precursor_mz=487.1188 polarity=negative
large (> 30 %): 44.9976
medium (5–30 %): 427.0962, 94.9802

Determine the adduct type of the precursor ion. [M+HCOO]-. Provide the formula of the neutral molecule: C22H20ClFN4O3. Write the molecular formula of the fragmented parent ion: C23H21ClFN4O5-. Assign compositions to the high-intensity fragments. 427.0962 C21H17ClFN4O3-. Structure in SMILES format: COc1cc(=O)n(-c2ccc(F)cc2)nc1C(=O)N1CCN(c2cccc(Cl)c2)CC1. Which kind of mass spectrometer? Orbitrap ID-X. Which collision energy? stepped or merged NCE 15/20/60.
